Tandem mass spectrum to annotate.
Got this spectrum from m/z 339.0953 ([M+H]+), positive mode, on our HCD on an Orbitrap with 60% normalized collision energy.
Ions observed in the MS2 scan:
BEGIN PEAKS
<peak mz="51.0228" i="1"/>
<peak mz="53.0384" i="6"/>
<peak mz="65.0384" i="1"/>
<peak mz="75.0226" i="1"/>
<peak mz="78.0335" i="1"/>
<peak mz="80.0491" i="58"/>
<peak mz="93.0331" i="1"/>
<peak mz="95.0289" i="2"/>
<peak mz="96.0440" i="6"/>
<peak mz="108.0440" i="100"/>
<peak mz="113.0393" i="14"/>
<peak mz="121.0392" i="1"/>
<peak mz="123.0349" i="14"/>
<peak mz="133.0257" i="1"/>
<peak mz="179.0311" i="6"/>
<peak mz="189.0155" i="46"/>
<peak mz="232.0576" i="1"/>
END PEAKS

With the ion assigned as [M+H]+, the free molecule has mass 339.0953 - 1.0073 = 338.0880.
Taking C16H13F3N2O3 from the 50 candidates at 5 ppm (+0.6 ppm error, RDBE 10).
Fragment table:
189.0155 C8H4F3O2+, loss of C8H10N2O
108.0440 C6H6NO+, loss of C10H8F3NO2
96.0440 C5H6NO+, loss of C11H8F3NO2
80.0491 C5H6N+, loss of C11H8F3NO3
Pieces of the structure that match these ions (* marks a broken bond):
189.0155 *C(=O)c1ccc(OC(F)(F)F)cc1
96.0440 *Oc1ncccc1*
80.0491 *c1cccnc1*
All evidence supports C16H13F3N2O3 with the connectivity O=C(c1ccc(OC(F)(F)F)cc1)N1CCOc2ncccc2C1.
